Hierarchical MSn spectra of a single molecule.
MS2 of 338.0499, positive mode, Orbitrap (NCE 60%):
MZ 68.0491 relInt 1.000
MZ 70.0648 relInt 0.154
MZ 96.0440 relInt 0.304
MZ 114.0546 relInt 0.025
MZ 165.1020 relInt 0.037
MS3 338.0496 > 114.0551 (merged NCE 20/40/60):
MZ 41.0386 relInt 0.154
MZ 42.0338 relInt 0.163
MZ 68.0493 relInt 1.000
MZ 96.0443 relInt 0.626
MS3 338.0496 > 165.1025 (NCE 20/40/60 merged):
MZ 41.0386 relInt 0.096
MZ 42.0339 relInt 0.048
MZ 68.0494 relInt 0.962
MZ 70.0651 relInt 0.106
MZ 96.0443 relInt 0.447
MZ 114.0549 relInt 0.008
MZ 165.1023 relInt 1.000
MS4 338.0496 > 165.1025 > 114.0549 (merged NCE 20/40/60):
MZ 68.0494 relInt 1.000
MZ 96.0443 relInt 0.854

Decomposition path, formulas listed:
C14H17BrN3O2+ -(C5H4BrNO)-> C9H13N2O+
ADDUCT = [M+H]+
FORMULA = C14H16BrN3O2
SMILES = Cc1nc(CN2CCC(Oc3ccncc3Br)C2)co1
